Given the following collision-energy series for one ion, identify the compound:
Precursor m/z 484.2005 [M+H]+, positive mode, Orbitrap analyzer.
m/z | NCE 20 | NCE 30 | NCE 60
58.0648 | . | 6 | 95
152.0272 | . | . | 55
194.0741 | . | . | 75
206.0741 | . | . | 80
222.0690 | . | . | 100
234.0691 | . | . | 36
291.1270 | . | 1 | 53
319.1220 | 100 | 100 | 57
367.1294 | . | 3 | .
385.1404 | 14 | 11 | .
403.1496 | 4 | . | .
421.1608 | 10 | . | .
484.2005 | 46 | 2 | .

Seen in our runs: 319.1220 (C15H19N4O2S+) tops the low-energy scan, 222.0690 (C10H12N3OS+) tops the high-energy scan.
Give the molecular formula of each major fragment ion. 319.1220 C15H19N4O2S+; 291.1270 C14H19N4OS+; 234.0691 C11H12N3OS+; 222.0690 C10H12N3OS+; 206.0741 C10H12N3S+; 194.0741 C9H12N3S+; 152.0272 C6H6N3S+; 58.0648 C3H8N+. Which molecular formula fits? C24H29N5O4S. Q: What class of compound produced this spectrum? Benzene and substituted derivatives / Benzoic acids and derivatives. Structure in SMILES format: c1cc(NC(=O)CSc2cc(N3CCC(C(=O)NC4CC4)CC3)ncn2)ccc1C(=O)OCC. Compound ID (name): ETHYL 4-[2-({6-[4-(CYCLOPROPYLCARBAMOYL)PIPERIDIN-1-YL]PYRIMIDIN-4-YL}SULFANYL)ACETAMIDO]BENZOATE.
